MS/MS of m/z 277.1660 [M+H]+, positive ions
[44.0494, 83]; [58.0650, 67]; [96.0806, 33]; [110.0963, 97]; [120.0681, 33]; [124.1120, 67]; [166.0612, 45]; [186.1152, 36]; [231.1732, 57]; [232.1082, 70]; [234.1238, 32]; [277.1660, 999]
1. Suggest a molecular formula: C14H20N4O2
2. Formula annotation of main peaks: 232.1082 C12H14N3O2+; 231.1732 C14H21N3+; 186.1152 C12H14N2+; 166.0612 C7H8N3O2+; 124.1120 C8H14N+; 110.0963 C7H12N+; 58.0650 C3H8N+; 44.0494 C2H6N+
3. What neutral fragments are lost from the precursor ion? NO2 (a nitro radical) to 231.1732
4. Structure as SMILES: Cc1nc(N2CC3CCN(C)CC3C2)ccc1[N+](=O)[O-]
5. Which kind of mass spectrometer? Orbitrap ID-X, MSn scans merged into one pseudo-MS2
6. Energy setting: merged NCE 20/40/45/60
